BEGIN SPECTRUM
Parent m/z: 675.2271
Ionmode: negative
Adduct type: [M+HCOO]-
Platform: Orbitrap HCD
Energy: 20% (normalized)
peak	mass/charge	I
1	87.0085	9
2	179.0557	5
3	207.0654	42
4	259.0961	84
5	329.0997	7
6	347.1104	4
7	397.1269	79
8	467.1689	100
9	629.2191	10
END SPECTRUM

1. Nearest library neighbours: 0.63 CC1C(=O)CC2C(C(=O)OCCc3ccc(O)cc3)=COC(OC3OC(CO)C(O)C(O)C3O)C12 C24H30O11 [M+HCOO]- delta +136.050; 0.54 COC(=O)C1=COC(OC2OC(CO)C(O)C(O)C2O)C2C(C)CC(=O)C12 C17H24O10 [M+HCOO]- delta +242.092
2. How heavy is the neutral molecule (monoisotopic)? 630.2312
3. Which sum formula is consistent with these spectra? C32H38O13
4. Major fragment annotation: 629.2191 C32H37O13-, 467.1689 C26H27O8-, 397.1269 C22H21O7-, 259.0961 C15H15O4-, 207.0654 C11H11O4-
5. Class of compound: Lipids and lipid-like molecules > Prenol lipids > Terpene glycosides
6. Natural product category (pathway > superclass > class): Terpenoids / Monoterpenoids
7. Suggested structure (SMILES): CC=C1C(OC2OC(CO)C(O)C(O)C2O)OC=C(C(=O)OCCc2ccc(O)cc2)C1CC(=O)OCCc1ccc(O)cc1
8. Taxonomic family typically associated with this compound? Oleaceae
